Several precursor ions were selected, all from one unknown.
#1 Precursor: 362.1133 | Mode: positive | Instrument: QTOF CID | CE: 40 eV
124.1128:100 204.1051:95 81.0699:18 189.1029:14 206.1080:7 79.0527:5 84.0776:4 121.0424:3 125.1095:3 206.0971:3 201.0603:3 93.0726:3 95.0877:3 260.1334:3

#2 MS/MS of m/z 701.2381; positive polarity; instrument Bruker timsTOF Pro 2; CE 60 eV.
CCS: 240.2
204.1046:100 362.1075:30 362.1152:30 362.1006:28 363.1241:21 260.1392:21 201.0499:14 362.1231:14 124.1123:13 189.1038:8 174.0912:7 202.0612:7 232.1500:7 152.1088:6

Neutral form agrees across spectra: 339.1241 from 362.1133 as [M+Na]+, 339.1244 from 701.2381 as [2M+Na]+.
{"formula": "C15H21N3O4S", "fragments": "from the [2M+Na]+ precursor, 260.1392 C14H18N3O2+, 204.1046 C9H18NO2S+, 202.0612 C10H8N3O2+, 124.1123 C8H14N+", "name": "N-{[3-(furan-3-yl)-1,2,4-oxadiazol-5-yl]methyl}-2-methanesulfonyl-N-methylcyclohexan-1-amine", "smiles": "CN(Cc1nc(-c2ccoc2)no1)C1CCCCC1S(C)(=O)=O"}
